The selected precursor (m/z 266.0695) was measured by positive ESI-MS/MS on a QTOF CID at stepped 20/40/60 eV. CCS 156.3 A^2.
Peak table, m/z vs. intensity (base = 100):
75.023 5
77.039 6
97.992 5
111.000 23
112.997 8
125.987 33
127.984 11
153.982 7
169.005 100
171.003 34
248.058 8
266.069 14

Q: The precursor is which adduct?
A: [M+H]+
Q: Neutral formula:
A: C12H12ClN3O2
Q: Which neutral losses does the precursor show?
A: H2O (water) to 248.058
Q: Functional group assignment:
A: amide, methoxy, benzene ring, pyrazole, aryl chloride
Q: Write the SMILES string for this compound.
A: c1cn(C)nc1NC(=O)c1cc(Cl)ccc1OC
